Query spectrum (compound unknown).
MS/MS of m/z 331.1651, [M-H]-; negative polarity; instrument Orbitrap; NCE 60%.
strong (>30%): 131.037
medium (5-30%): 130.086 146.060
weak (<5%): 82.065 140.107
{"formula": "C18H24N2O4", "class": "Carboxylic acids and derivatives / Amino acids, peptides, and analogues", "smiles": "c12cccc(OC)c1n(CCC(=O)NC(CC(C)C)C(=O)O)cc2"}
